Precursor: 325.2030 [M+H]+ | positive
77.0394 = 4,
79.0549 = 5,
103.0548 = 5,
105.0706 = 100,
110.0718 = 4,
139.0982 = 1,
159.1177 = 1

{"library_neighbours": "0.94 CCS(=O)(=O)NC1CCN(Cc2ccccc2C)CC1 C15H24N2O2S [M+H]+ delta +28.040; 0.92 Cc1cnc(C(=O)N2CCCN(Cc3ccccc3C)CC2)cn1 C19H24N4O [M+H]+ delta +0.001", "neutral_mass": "324.1950", "candidate_formulas": "C19H24N4O (+2.2 ppm), C16H30F2O2S (+7.0 ppm), C16H34ClO2P (-8.5 ppm), C13H29ClN4O3 (+9.0 ppm); 24 CHNOPSFCl formulas within 10 ppm", "formula": "C19H24N4O", "fragments": "105.0706 C8H9+; 103.0548 C8H7+; 79.0549 C6H7+", "diagnostic_ions": "77.0394 = phenyl", "smiles": "Cc1cccc(C2(C(=O)N3CCC(c4nnc[nH]4)C3)CCCC2)c1", "instrument": "Bruker timsTOF Pro 2", "collision_energy": "60 eV", "ccs": "178.4"}
